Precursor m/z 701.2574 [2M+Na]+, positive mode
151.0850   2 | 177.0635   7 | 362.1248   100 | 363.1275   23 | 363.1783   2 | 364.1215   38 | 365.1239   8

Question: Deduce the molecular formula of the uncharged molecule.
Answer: C16H22ClN3O3
Question: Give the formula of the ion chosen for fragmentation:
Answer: C32H44Cl2N6NaO6+
Question: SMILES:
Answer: CCOc1cc(Cl)ccc1CNC(=O)NC1C(=O)NCCC1C
Question: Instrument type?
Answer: Bruker timsTOF Pro 2
Question: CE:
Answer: stepped 20/40/60 eV
Question: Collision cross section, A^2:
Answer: 255.0
